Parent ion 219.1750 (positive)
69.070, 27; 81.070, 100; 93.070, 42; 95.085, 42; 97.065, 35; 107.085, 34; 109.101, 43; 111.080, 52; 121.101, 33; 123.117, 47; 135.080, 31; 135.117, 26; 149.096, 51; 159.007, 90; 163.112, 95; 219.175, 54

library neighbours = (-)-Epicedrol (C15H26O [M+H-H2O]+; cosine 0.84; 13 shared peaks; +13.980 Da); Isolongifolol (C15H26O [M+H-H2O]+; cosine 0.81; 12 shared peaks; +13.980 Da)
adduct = [M+H]+
neutral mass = 218.1671
formula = C15H22O
np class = Terpenoids > Sesquiterpenoids > Eremophilane sesquiterpenoids
smiles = C=C(C)C1CCC2=CC(=O)CC(C)C2(C)C1
name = Nootkatone
reported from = Cyperus rotundus, Citrus maxima, Alpinia oxyphylla, Juniperus communis, among others
instrument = Orbitrap ID-X
collision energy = 30% (normalized)
